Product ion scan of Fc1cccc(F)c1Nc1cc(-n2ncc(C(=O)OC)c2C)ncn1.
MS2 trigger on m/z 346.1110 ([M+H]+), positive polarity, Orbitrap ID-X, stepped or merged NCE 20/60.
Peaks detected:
346.1106 100
179.0415 20
273.0586 5
207.0605 3
141.0658 3
152.0305 2
